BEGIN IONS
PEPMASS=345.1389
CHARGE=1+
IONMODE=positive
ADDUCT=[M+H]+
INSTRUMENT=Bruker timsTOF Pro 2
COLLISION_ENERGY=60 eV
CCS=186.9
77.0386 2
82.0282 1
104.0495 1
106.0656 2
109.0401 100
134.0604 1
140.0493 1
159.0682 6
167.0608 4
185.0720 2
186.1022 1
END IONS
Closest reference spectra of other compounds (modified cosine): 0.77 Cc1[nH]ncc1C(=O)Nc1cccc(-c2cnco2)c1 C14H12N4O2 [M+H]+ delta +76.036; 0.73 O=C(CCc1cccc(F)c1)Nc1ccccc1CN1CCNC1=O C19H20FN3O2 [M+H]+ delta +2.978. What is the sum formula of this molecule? C17H20N4O2S. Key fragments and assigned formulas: 109.0401 C5H5N2O+. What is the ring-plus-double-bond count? 10. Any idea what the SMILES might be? Cc1ccc(C(=O)N2CCSCC2)cc1NC(=O)c1cnn(C)c1.
